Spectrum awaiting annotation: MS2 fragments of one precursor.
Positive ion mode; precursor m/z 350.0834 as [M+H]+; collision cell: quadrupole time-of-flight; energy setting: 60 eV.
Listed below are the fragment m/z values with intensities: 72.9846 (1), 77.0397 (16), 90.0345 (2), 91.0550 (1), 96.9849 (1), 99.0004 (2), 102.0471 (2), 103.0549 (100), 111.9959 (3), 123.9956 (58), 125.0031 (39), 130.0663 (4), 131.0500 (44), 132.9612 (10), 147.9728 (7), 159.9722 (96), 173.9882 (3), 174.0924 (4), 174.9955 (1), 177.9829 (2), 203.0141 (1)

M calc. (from [M+H]+): 350.0834 - 1.0073 = 349.0761 Da
With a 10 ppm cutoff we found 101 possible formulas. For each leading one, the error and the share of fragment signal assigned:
C14H16N5O2PS -0.3 ppm, 100%
C15H16ClN5OS -0.8 ppm, 97%
C11H14F2N5O4P +2.8 ppm, 97%
C11H17FN5O3PS -3.6 ppm, 100%
C17H17Cl2N3O +3.6 ppm, 100%
Tie-break: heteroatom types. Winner C17H17Cl2N3O (+3.6 ppm, RDBE 10); runner-up C14H16N5O2PS needs more element kinds.
Going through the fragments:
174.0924 C11H12NO+, loss of C6H6Cl2N2
159.9722 C6H4Cl2N+, loss of C11H14N2O
147.9728 C5H4Cl2N+, loss of C12H14N2O
131.0500 C9H7O+, loss of C8H11Cl2N3
130.0663 C9H8N+, loss of C8H10Cl2N2O
123.9956 C6H3ClN+, loss of C11H15ClN2O
103.0549 C8H7+, loss of C9H11Cl2N3O
77.0397 C6H5+, loss of C11H13Cl2N3O; phenyl
Candidate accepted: O=C1CC(c2ccccc2)N(Cc2ncc(Cl)cc2Cl)CCN1, C17H17Cl2N3O.
Similar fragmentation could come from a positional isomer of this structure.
